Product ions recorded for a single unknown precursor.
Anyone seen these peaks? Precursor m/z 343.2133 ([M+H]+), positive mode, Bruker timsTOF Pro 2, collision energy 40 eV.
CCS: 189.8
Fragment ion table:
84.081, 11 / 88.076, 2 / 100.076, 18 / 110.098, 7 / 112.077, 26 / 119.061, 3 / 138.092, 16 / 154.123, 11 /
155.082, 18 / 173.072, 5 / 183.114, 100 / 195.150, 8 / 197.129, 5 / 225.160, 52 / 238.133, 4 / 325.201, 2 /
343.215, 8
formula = C19H26N4O2
smiles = CC1CN(C(=O)CCn2cnc3ccccc32)CC1N1CCOCC1
name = 3-(1H-1,3-benzodiazol-1-yl)-1-[3-methyl-4-(morpholin-4-yl)pyrrolidin-1-yl]propan-1-one
